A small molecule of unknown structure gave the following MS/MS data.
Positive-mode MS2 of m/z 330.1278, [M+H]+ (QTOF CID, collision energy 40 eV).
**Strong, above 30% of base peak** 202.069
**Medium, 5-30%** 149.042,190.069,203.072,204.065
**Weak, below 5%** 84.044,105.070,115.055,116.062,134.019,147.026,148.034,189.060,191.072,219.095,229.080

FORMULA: C17H19N3O2S
NAME: (2R)-N-[2-(5-methyl-4-phenyl-1,3-thiazol-2-yl)ethyl]-5-oxopyrrolidine-2-carboxamide
SMILES: Cc1sc(CCNC(=O)C2CCC(=O)N2)nc1-c1ccccc1
